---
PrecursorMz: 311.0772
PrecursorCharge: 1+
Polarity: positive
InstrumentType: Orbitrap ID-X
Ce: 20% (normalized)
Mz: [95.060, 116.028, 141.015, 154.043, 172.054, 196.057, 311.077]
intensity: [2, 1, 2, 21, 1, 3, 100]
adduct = [M+H]+
neutral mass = 310.0700
candidate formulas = C13H12F2N4OS (-0.2 ppm), C11H14F3N2O3P (+1.6 ppm), C15H16ClFN2S (-2.4 ppm), C12H16F2O5S (+4.1 ppm); 34 CHNOPSFCl formulas within 5 ppm
formula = C13H12F2N4OS
smiles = Cc1nnc(N2CC(NC(=O)c3c(F)cccc3F)C2)s1
